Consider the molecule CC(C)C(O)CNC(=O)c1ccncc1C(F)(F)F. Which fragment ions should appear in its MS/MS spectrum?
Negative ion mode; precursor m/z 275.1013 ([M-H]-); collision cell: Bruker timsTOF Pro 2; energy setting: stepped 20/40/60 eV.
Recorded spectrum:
above 30% of base peak at m/z 146.0225 [C6H3F3N-].
5-30% at m/z 128.0713 [C6H10NO2-].
below 5% at m/z 126.0151 [C6H2F2N-].
Collision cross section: 167.7
